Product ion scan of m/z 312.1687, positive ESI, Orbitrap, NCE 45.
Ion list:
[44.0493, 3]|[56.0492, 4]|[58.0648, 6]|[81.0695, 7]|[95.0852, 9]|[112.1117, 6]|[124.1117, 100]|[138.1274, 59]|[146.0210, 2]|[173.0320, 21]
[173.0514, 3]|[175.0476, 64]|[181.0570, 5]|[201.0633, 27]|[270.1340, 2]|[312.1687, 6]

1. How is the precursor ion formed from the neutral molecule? [M+H]+
2. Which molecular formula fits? C16H20F3N3
3. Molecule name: 4-(3-{octahydrocyclopenta[c]pyrrol-2-yl}azetidin-1-yl)-2-(trifluoromethyl)pyridine
4. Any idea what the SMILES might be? FC(F)(F)c1cc(N2CC(N3CC4CCCC4C3)C2)ccn1
